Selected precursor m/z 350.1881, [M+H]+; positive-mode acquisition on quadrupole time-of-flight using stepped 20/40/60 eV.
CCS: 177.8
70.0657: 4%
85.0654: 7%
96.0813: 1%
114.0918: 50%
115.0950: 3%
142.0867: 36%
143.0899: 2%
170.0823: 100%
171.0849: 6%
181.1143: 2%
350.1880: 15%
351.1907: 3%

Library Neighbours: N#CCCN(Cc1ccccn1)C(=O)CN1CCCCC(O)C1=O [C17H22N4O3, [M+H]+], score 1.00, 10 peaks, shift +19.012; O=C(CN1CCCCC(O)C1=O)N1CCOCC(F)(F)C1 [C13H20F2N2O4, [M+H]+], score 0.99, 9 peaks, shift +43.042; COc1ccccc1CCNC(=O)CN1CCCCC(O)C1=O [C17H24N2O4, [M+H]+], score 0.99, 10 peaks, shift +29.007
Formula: C18H24FN3O3
Precursor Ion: C18H25FN3O3+
Rdbe: 8
Smiles: CN1CCCN(C(=O)CN2CCCCC(O)C2=O)c2cc(F)ccc21
Name: 1-[2-(8-fluoro-5-methyl-2,3,4,5-tetrahydro-1H-1,5-benzodiazepin-1-yl)-2-oxoethyl]-3-hydroxyazepan-2-one
